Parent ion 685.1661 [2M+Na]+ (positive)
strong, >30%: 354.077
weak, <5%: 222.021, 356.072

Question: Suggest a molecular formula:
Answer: C17H17NO4S
Question: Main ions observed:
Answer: 354.077 C17H17NNaO4S+, 222.021 C8H9NNaO3S+
Question: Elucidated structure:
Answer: CS(=O)(=O)c1ccccc1C(=O)NC1c2ccccc2CC1O
Question: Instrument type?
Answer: Bruker timsTOF Pro 2
Question: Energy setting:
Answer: 60 eV
Question: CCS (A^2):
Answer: 236.7
